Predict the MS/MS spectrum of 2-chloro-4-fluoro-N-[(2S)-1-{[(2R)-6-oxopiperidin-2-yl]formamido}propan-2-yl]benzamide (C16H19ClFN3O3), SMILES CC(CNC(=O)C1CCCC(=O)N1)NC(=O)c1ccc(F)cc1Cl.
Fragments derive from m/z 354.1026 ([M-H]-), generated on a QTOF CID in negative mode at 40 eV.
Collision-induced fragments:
Strong [over 30%]: 141.0669 [C6H9N2O2-]
Medium [5 to 30%]: 96.0465	123.0539	123.0571	181.0968 [C9H13N2O2-]
Weak [up to 5%]: 224.1021 [C10H14N3O3-]
Ion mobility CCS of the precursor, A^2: 182.8
